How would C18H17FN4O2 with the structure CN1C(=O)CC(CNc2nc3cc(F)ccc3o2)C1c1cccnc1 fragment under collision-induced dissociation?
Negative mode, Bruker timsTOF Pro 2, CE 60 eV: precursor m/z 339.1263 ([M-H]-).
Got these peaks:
DOMINANT: 150.0240 [C7H3FN2O-] 151.0320 [C7H4FN2O-]. INTERMEDIATE: 130.0162 [C7H2N2O-] 136.0210 [C7H3FNO-]. MINOR: 169.0422.
CCS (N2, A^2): 180.2
